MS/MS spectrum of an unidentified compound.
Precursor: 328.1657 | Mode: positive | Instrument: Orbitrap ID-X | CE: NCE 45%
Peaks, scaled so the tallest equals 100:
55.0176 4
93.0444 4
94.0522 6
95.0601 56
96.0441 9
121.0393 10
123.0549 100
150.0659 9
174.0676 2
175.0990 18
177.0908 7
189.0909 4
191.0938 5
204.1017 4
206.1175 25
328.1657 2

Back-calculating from [M+H]+, 328.1657 - 1.0073 yields a neutral mass of 327.1584 Da.
Got 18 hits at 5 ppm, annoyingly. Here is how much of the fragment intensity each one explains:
C18H21N3O3 +0.4 ppm, 100%
C11H21N9OS -1.7 ppm, 100%
C13H22ClN7O +3.0 ppm, 100%
C15H22FN3O4 -3.1 ppm, 100%
Tie-break: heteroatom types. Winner C18H21N3O3 (+0.4 ppm, RDBE 10); runner-up C11H21N9OS needs more element kinds.
Annotated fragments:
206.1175 C12H16NO2+, loss of C6H6N2O
175.0990 C11H13NO+, loss of C7H9N2O2
150.0659 C7H8N3O+, loss of C11H14O2
123.0549 C6H7N2O+, loss of C12H15NO2
121.0393 C6H5N2O+, loss of C12H17NO2
96.0441 C5H6NO+, loss of C13H16N2O2
95.0601 C5H7N2+, loss of C13H15NO3
Pretty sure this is COc1cc2c(cc1OC)CCN(C(=O)c1ccnnc1C)CC2 - formula checks out as C18H21N3O3.
